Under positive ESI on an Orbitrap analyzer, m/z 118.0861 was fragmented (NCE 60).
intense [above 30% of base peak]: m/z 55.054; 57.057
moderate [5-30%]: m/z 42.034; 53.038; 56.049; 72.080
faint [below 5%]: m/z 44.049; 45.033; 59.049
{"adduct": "[M+H]+", "formula": "C5H11NO2", "fragments": "72.080 C4H10N+; 57.057 C3H7N+; 56.049 C3H6N+; 55.054 C4H7+; 42.034 C2H4N+", "neutral_losses": "CH2O2 (formic acid (or H2O + CO)) to 72.080", "class": "Carboxylic acids and derivatives / Amino acids, peptides, and analogues", "np_class": "Amino acids and Peptides > Small peptides > Aminoacids", "groups": "carboxylic acid, primary amine", "smiles": "CC(C)C(N)C(=O)O", "name": "L-valine", "reported_from": "Caenorhabditis elegans, Pisum sativum, Solanum lycopersicum, Punica granatum, among others"}
